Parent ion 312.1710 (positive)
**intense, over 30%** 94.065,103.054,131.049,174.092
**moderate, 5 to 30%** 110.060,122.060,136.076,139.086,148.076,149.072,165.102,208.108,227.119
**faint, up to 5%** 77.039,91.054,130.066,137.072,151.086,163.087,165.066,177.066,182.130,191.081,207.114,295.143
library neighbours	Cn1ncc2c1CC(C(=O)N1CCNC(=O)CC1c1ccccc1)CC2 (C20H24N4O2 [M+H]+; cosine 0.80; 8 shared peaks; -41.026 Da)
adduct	[M+H]+
candidate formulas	C18H21N3O2 (+1.1 ppm), C13H24F3N3S (-1.9 ppm), C10H26ClN7S (-7.0 ppm), C11H26FN5S2 (+7.6 ppm), C15H25N3O2S (-9.7 ppm); 26 CHNOPSFCl formulas within 10 ppm
formula	C18H21N3O2
fragments	174.092 C11H12NO+, 131.049 C9H7O+, 94.065 C6H8N+
groups	lactam, tertiary amine, benzene ring, pyridine
smiles	Cn1ccc(CN2CCNC(=O)CC2c2ccccc2)cc1=O
name	1-[(1-methyl-2-oxo-1,2-dihydropyridin-4-yl)methyl]-7-phenyl-1,4-diazepan-5-one
instrument	Bruker timsTOF Pro 2
collision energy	40 eV
ccs	169.6
